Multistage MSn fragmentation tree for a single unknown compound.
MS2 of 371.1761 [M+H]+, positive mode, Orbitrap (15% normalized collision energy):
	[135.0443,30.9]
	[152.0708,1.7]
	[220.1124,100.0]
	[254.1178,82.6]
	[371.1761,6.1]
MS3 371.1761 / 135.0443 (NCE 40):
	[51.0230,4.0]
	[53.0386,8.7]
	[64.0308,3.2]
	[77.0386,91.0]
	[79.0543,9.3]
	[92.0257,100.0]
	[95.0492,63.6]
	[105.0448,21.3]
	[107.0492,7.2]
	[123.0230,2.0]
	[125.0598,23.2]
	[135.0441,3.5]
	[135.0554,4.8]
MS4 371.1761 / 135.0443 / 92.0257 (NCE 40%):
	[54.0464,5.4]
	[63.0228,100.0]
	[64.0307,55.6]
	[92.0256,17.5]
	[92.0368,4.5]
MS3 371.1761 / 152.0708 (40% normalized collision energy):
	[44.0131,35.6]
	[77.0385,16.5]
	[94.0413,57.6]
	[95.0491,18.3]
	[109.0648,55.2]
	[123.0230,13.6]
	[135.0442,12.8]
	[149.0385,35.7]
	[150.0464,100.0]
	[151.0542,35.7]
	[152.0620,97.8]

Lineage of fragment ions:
C24H23N2O2+, minus C16H16N2 gives C8H7O2+, minus C2H3O gives C6H4O+
C24H23N2O2+, minus C16H13N gives C8H10NO2+
Molecular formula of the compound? C24H22N2O2. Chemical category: Organoheterocyclic compounds > Indoles and derivatives. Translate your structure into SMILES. c1(C(=O)NCC(c2ccccc2)c2c[nH]c3ccccc23)cccc(OC)c1.
